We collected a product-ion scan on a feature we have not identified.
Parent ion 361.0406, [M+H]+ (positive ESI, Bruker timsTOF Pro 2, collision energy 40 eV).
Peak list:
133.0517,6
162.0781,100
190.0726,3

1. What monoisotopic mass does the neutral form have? 360.0334
2. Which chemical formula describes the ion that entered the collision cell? C14H14BrN6O+
3. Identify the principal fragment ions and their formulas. 162.0781 C7H8N5+; 133.0517 C6H5N4+
4. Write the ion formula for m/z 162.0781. C7H8N5+
5. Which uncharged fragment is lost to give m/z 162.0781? C7H6BrNO
6. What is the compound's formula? C14H13BrN6O
7. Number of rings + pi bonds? 11
8. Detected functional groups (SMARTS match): amide; benzene ring; pyrazole; pyrimidine; aryl bromide
9. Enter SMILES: Cn1ncc2c(NCC(=O)Nc3ccccc3Br)ncnc21
